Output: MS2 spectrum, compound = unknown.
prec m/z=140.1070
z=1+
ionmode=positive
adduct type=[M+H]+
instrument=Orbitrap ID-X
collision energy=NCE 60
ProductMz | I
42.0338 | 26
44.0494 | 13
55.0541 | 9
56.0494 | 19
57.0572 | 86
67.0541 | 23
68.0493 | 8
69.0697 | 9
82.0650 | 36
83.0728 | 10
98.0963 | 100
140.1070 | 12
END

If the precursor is [M+H]+, then M = 140.1070 - 1.0073 = 139.0997 Da.
Only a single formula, C8H13NO, lies within 5 ppm of the measured mass (+0.1 ppm, RDBE 3).
So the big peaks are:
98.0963 C6H12N+, loss of C2H2O
83.0728 C5H9N+, loss of C3H5O
82.0650 C5H8N+, loss of C3H6O
67.0541 C5H7+, loss of C3H7NO
57.0572 C3H7N+, loss of C5H7O
56.0494 C3H6N+, loss of C5H8O
55.0541 C4H7+, loss of C4H7NO
44.0494 C2H6N+, loss of C6H8O
42.0338 C2H4N+, loss of C6H10O
Matched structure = (1R,5S)-8-methyl-8-azabicyclo[3.2.1]octan-3-one, C8H13NO, CN1C2CCC1CC(=O)C2
Origin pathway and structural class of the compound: Alkaloids / Lysine alkaloids / Piperidine alkaloids
